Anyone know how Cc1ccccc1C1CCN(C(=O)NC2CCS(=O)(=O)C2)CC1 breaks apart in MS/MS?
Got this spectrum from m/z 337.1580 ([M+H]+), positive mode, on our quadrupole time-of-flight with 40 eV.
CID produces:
strong (>30%): 105.0708 131.0864 159.1180
medium (5-30%): 117.0709 119.0499 119.0864 129.0706 144.0942 157.1020 174.0921 174.1285 202.1233
